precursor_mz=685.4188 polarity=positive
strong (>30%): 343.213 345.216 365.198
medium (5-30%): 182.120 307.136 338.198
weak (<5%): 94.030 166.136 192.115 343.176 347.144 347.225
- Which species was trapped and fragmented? [2M+H]+
- Formula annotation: C19H26N4O2
- Deduced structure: CC(C)Cc1cc(C(=O)N2CCC(Cc3cnn(C)c3)C2)cc(O)n1
- Instrument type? Bruker timsTOF Pro 2
- Collision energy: stepped 20/40/60 eV
- CCS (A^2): 260.4
